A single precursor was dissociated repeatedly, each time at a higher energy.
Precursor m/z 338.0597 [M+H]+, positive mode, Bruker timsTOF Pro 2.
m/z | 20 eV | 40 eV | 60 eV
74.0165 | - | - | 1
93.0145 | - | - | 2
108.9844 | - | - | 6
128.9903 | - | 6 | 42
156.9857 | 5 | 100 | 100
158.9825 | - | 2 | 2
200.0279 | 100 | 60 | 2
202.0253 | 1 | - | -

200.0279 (C9H8ClFNO+) rules the low-energy spectrum, and 156.9857 (C7H3ClFO+) rules the high-energy one.
Top-ranked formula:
C16H13ClFNO4
Enter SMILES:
O=C(NCCOc1ccc2c(c1)OCO2)c1ccc(F)cc1Cl
